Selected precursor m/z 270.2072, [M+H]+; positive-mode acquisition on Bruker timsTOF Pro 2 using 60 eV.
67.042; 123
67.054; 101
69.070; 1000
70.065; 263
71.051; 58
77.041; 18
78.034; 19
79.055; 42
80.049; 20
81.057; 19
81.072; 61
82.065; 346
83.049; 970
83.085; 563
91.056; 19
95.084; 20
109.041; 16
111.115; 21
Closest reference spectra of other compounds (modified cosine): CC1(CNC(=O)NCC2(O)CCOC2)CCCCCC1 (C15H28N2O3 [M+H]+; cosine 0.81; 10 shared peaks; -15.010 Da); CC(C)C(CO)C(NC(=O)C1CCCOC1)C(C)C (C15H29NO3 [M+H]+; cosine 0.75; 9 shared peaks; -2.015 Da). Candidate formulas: C15H27NO3 (+3.1 ppm), C13H24FN5 (-6.1 ppm), C8H24FN7O2 (+8.8 ppm). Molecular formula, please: C15H27NO3. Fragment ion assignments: 83.085 C6H11+; 83.049 C5H7O+; 82.065 C5H8N+; 70.065 C4H8N+; 69.070 C5H9+. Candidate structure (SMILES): CC1(C)CCCC(CC(=O)NCC2(O)CCOC2)C1.
